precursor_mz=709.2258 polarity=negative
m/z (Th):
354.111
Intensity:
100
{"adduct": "[2M-H]-", "formula": "C18H17N3O5", "instrument": "Bruker timsTOF Pro 2", "collision_energy": "20 eV", "ccs": "250.4"}
